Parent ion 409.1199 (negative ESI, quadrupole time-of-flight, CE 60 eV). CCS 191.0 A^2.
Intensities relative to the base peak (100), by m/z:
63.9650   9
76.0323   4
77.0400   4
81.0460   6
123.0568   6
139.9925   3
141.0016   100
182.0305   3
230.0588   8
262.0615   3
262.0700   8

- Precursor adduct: [M+HCOO]-
- Formula: C16H20N4O4S
- Enter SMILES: n1cc(C2CN(S(=O)(=O)c3ccc(C(=O)NC)cc3)CCO2)cn1C
